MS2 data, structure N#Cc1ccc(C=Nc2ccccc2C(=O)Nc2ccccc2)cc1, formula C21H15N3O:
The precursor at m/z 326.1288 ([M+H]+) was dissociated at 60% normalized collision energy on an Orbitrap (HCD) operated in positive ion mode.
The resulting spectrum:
intermediate, 5–30 % | 130.0284, 105.0443, 196.0755
dominant, > 30 % | 233.0710, 95.0487, 205.0761, 105.0330, 178.0650, 77.0382
